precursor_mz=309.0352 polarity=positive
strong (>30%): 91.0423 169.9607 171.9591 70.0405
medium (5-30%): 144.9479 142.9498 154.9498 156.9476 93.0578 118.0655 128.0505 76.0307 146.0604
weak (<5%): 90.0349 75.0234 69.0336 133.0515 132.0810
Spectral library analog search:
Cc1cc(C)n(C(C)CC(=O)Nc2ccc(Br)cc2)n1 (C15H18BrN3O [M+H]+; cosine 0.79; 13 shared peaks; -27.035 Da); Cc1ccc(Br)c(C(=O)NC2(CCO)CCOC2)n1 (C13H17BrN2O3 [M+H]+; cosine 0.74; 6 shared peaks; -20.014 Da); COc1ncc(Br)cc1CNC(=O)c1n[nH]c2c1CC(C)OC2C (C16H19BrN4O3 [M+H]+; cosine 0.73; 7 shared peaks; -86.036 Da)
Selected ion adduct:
[M+H]+
Neutral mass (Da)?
308.0273
Empirical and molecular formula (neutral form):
C12H13BrN4O
Fragment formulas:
169.9607 C6H5BrN+; 154.9498 C6H4Br+; 118.0655 C8H8N+; 93.0578 C6H7N+; 91.0423 C6H5N+; 90.0349 C6H4N+; 76.0307 C6H4+; 70.0405 C2H4N3+
Moieties:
amide; benzene ring; aryl bromide
Structure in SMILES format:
CC(CC(=O)Nc1ccc(Br)cc1)n1cncn1
Name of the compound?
N-(4-bromophenyl)-3-(1H-1,2,4-triazol-1-yl)butanamide
Which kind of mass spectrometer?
Bruker timsTOF Pro 2
Collision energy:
60 eV
CCS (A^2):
169.6
